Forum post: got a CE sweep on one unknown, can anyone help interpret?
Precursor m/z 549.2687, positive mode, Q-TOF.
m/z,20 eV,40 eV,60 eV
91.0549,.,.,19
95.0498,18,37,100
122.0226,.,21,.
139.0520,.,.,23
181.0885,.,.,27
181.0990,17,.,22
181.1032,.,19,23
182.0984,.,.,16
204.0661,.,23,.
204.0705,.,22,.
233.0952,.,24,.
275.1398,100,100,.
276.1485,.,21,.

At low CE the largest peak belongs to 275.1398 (C15H19N2O3+); by high CE, 95.0498 (C6H7O+) is largest.
Ionized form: [2M+H]+
Interpreted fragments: 275.1398 C15H19N2O3+; 181.0990 C9H13N2O2+; 139.0520 C6H7N2O2+; 122.0226 C6H4NO2+; 95.0498 C6H7O+
Give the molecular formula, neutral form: C15H18N2O3
Assigned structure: Cc1ccc(CN(C(=O)c2ccc(O)nc2)C(C)C)o1
